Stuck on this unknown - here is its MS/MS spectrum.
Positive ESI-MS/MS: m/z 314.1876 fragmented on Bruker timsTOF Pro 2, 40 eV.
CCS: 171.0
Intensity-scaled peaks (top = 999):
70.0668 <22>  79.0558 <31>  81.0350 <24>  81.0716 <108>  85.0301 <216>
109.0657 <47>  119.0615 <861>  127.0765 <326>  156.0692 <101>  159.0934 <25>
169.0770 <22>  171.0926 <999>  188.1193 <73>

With [M+H]+ as the ion type, we get M = 314.1876 - 1.0073 = 313.1803.
Q: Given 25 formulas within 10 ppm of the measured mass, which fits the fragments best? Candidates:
C15H24FN3O3 +0.5 ppm, 46%
C9H25FN7O2P +3.8 ppm, 53%
C18H23N3O2 +4.1 ppm, 86%
C8H21F2N9O2 +5.4 ppm, 53%
Taking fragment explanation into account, C18H23N3O2 ranks highest (+4.1 ppm; RDBE 9).
Sub-formulas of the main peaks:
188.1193 C11H14N3+, loss of C7H10O2
171.0926 C11H11N2+, loss of C7H13NO2
156.0692 C10H8N2+, loss of C8H16NO2
127.0765 C7H11O2+, loss of C11H13N3
119.0615 C7H7N2+, loss of C11H17NO2
109.0657 C7H9O+, loss of C11H15N3O
85.0301 C4H5O2+, loss of C14H19N3
81.0716 C6H9+, loss of C12H15N3O2
79.0558 C6H7+, loss of C12H17N3O2
Fragmentation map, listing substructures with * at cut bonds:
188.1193 *N1CCCC1c1nc2ccccc2[nH]1
171.0926 *CCCC(*)c1nc2ccccc2[nH]1
156.0692 *CCC(*)c1nc2ccccc2[nH]1
127.0765 *C(=O)CCC1CCCO1
The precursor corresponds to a C18H23N3O2 species with structure O=C(CCC1CCCO1)N1CCCC1c1nc2ccccc2[nH]1.
